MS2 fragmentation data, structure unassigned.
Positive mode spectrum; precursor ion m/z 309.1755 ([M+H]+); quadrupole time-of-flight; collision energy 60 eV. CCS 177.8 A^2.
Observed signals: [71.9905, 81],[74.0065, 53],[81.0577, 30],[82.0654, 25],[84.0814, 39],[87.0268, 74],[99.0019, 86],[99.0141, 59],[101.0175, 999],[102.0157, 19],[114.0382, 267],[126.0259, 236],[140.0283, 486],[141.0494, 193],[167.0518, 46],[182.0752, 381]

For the [M+H]+ case the neutral comes to 309.1755 - 1.0073 = 308.1682 Da.
At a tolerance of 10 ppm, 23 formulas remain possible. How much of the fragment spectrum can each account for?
C12H25FN4O2S 0.0 ppm, 68%
C13H29N2O2PS -1.7 ppm, 68%
C15H24N4OS +3.7 ppm, 68%
C13H26FN2O3P +5.6 ppm, 54%
C8H21FN10S +8.7 ppm, 68%
Tied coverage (C15H24N4OS / C8H21FN10S). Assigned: C15H24N4OS | +3.7 ppm | RDBE 6
Consistent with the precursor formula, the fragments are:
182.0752 C8H12N3S+, loss of C7H13NO
140.0283 C5H6N3S+, loss of C10H19NO
84.0814 C5H10N+, loss of C10H15N3OS
Structural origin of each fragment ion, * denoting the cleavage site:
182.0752 *c1c(C(C)C)nc2sc(C)nn12
140.0283 *c1nc2sc(C)nn2c1*
The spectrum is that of 4-methyl-N-{[2-methyl-6-(propan-2-yl)imidazo[2,1-b][1,3,4]thiadiazol-5-yl]methyl}oxan-4-amine, C15H24N4OS, SMILES Cc1nn2c(CNC3(C)CCOCC3)c(C(C)C)nc2s1.
